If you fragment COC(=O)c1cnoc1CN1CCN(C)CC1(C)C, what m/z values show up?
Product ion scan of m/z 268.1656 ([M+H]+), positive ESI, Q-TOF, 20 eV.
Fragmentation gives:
| Peak m/z | Relative intensity | Ion |
| --- | --- | --- |
| 86.097 | 13 | C5H12N+ |
| 112.113 | 48 | C7H14N+ |
| 151.051 | 68 | C7H7N2O2+ |
| 183.077 | 14 | C8H11N2O3+ |
| 236.140 | 100 | C12H18N3O2+ |
| 268.166 | 21 | C13H22N3O3+ |
CCS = 161.9
